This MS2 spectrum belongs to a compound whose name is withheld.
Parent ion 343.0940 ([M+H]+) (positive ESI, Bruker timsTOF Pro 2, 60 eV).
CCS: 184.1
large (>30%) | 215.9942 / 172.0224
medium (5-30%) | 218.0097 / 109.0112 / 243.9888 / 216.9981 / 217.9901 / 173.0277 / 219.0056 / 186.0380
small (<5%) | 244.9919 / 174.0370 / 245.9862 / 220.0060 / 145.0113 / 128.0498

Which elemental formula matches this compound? C18H18N2OS2. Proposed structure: c12ccccc1nc(-c1ccc(C(=O)N3C(C)CCC3C)s1)s2.
